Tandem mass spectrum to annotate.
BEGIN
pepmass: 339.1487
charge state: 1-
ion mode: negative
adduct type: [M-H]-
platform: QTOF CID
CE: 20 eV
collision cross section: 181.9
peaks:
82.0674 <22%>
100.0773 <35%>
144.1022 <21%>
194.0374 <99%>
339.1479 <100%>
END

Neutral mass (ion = [M-H]-): 339.1487 + 1.0073 = 340.1560 Da.
Tolerance 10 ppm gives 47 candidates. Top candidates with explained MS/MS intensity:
C17H25ClN2O3 +1.8 ppm, 100%
C16H25N2O4P +2.3 ppm, 100%
C18H20N4O3 +7.2 ppm, 100%
The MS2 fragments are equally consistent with C17H25ClN2O3 and with C18H20N4O3; C17H25ClN2O3 is the formula (+1.8 ppm, RDBE 6).
Given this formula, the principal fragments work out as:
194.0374 C10H9ClNO-, loss of C7H15NO2
144.1022 C7H14NO2-, loss of C10H10ClNO
100.0773 C5H10NO-, loss of C12H14ClNO2
82.0674 C5H8N-, loss of C12H16ClNO3
Observed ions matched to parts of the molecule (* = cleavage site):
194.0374 *C(=O)NC(CC)c1cccc(Cl)c1
144.1022 *N1CCOCC1CC(C)O
100.0773 *CC1COCCN1*
These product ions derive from CCC(NC(=O)N1CCOCC1CC(C)O)c1cccc(Cl)c1, molecular formula C17H25ClN2O3.
